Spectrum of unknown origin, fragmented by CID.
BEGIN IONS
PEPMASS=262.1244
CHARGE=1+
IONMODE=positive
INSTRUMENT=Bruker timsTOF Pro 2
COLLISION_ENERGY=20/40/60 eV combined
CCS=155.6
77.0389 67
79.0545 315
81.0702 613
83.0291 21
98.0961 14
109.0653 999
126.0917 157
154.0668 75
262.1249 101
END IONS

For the [M+H-CH3OH]+ case the neutral comes to 262.1244 + 31.0189 = 293.1433 Da.
Mass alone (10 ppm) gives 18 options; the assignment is C16H20FNO3, error +2.1 ppm, RDBE 7.
Fragment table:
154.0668 C8H9FNO+, loss of C7H8O
126.0917 C7H12NO+, loss of C8H5FO
109.0653 C7H9O+, loss of C8H8FNO
81.0702 C6H9+, loss of C9H8FNO2
79.0545 C6H7+, loss of C9H10FNO2
Each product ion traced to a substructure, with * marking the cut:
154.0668 *NC(=O)Cc1ccccc1F
109.0653 *C(=O)C1CCCCC1*
81.0702 *C1CCCCC1*
The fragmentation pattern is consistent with c1ccc(F)c(CC(=O)NC2CCCCC2C(=O)OC)c1, formula C16H20FNO3.
